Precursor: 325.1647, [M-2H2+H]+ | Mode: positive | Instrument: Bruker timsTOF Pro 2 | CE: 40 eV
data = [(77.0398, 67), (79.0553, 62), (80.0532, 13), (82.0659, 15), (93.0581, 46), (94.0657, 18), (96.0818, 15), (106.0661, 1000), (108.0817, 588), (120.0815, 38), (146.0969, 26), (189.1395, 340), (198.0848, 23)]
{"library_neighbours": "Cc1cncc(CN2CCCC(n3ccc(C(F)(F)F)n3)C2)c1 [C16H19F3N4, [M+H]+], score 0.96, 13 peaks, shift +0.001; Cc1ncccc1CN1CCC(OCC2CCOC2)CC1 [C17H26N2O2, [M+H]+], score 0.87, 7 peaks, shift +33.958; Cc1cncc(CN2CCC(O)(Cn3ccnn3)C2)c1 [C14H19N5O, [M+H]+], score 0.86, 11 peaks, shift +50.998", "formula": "C18H24N4O2", "fragments": "189.1395 C12H17N2+, 108.0817 C7H10N+, 106.0661 C7H8N+", "smiles": "COc1ccc(CN2CCCN(c3nnc(C4CC4)o3)CC2)cc1"}
